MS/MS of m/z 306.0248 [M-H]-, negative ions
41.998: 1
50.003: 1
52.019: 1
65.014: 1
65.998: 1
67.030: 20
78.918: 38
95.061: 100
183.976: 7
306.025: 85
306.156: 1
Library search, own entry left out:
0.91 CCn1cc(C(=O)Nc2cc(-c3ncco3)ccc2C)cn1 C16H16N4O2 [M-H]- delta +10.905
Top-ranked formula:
C13H14BrN3O
Formula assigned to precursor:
C13H13BrN3O-
Fragment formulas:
183.976 C7H7BrN-, 95.061 C5H7N2-, 78.918 Br-, 67.030 C3H3N2-
Is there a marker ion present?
78.918 = bromide
Structure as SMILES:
CCn1cc(C(=O)Nc2ccc(Br)c(C)c2)cn1
Annotated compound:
N-(4-bromo-3-methylphenyl)-1-ethyl-1H-pyrazole-4-carboxamide
Instrument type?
Orbitrap ID-X
Collision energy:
stepped or merged NCE 20/30/60
